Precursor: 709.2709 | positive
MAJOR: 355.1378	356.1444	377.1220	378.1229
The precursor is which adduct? [2M+H]+
From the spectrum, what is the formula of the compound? C16H17F3N4O2
Annotated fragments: 355.1378 C16H18F3N4O2+
Instrument: Bruker timsTOF Pro 2
Collision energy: 40 eV
CCS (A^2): 236.9
